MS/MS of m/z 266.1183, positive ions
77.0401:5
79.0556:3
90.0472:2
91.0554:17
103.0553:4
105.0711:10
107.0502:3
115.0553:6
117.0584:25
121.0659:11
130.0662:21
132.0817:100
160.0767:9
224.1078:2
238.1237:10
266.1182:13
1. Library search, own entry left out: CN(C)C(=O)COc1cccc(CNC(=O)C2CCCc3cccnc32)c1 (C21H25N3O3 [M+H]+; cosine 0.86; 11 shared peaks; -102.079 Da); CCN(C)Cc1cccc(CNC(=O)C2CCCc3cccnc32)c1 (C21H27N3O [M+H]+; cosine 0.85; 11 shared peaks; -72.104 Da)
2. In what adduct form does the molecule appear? [M+H-CH3OH]+
3. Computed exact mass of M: 297.1365
4. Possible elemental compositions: C12H25Cl2N3O (-0.8 ppm), C15H20FNO4 (-1.3 ppm), C18H19NO3 (+2.5 ppm), C10H23N3O5S (+4.7 ppm); 26 CHNOPSFCl formulas within 10 ppm
5. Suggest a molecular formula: C18H19NO3
6. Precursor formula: C17H16NO2+
7. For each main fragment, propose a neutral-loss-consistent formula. 132.0817 C9H10N+; 130.0662 C9H8N+; 117.0584 C8H7N+
8. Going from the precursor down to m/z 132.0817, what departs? C8H6O2
9. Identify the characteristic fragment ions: 91.0554 = benzyl/tropylium; 77.0401 = phenyl
10. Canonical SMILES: COCc1ccccc1OCC(=O)N1CCc2ccccc21
11. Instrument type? Bruker timsTOF Pro 2
12. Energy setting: 20/40/60 eV combined
13. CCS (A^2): 159.6
